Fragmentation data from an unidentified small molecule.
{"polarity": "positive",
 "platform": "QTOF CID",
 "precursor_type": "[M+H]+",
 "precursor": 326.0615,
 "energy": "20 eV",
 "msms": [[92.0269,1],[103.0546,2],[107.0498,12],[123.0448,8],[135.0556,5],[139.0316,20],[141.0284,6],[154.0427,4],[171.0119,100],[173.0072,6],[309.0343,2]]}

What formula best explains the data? C15H16ClNO3S. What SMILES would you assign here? COc1ccc(S(=O)(=O)NCCc2cccc(Cl)c2)cc1.
